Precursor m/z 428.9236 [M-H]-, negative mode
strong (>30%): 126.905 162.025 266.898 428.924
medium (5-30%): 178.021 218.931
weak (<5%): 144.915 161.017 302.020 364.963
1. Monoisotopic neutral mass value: 429.9307
2. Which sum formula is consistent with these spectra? C14H11IN2O2S2
3. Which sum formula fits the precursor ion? C14H10IN2O2S2-
4. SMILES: Cc1cccc2sc(NS(=O)(=O)c3ccc(I)cc3)nc12
5. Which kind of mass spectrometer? Orbitrap ID-X
6. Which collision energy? stepped or merged NCE 20/45/60
